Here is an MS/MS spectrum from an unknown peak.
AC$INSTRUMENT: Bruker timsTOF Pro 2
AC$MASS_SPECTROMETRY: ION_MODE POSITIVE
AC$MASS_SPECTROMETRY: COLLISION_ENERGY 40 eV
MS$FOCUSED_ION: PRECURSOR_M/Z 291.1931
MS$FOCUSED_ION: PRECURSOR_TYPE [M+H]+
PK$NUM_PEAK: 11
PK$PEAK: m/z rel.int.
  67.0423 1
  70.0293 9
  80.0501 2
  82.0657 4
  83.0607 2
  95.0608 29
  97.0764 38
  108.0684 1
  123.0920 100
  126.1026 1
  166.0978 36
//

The [M+H]+ assignment implies a neutral mass of 291.1931 - 1.0073 = 290.1858 Da.
Formula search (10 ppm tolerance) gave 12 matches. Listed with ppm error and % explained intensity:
C14H22N6O +1.1 ppm, 100%
C11H23FN6O2 -2.9 ppm, 84%
C12H27N4O2P -4.6 ppm, 84%
C13H26N2O5 +5.7 ppm, 25%
The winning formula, C14H22N6O, shows a +1.1 ppm deviation and RDBE 7.
Annotated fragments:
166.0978 C8H12N3O+, loss of C6H11N3
123.0920 C7H11N2+, loss of C7H12N4O
97.0764 C5H9N2+, loss of C9H14N4O
95.0608 C5H7N2+, loss of C9H16N4O
70.0293 C3H4NO+, loss of C11H19N5
The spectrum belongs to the C14H22N6O compound Cc1nn(C)cc1C(C)NC(=O)N(C)Cc1cnn(C)c1.
